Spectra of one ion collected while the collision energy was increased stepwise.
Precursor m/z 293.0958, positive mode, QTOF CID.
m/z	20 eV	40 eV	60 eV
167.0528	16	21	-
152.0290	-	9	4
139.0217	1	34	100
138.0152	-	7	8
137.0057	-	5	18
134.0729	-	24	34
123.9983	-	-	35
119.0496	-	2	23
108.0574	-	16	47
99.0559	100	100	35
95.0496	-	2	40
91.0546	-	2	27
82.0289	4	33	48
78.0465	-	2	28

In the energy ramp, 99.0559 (C4H7N2O+) starts as the base peak and 139.0217 (C7H7OS+) ends as it.
Q: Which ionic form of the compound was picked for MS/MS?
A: [M+H]+
Q: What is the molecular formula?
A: C14H16N2O3S
Q: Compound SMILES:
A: c1cc(OC)ccc1SC(C)C(=O)Nc1cc(C)no1
